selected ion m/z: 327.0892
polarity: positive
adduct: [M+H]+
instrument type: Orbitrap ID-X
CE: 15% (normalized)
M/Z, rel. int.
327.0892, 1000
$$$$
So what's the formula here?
C18H15ClN2O2
